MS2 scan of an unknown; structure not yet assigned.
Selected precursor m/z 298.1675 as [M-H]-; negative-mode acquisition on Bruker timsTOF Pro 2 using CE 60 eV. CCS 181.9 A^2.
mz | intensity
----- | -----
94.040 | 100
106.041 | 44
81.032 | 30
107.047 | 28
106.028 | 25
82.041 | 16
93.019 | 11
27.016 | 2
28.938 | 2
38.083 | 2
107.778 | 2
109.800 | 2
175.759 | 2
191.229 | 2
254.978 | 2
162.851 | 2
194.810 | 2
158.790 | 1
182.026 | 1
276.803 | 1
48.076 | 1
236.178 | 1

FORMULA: C16H21N5O
NAME: N-[(3-methylphenyl)methyl]-2-[2-(4H-1,2,4-triazol-3-yl)pyrrolidin-1-yl]acetamide
SMILES: Cc1cccc(CNC(=O)CN2CCCC2c2nnc[nH]2)c1
